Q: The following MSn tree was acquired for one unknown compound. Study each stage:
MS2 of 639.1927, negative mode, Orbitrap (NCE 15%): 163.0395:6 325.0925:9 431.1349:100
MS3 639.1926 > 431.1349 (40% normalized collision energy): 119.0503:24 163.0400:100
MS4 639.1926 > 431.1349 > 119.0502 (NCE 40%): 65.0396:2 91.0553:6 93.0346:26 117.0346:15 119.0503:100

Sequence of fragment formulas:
C29H35O16- -(C7H12O7)-> C22H23O9- -(C14H16O8)-> C8H7O-
{"adduct": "[M+HCOO]-", "formula": "C28H34O14", "name": "Shancigusin I", "smiles": "O=C(C=Cc1ccc(OC2OC(CO)C(O)C(O)C2O)cc1)OCc1ccc(OC2OC(CO)C(O)C(O)C2O)cc1"}
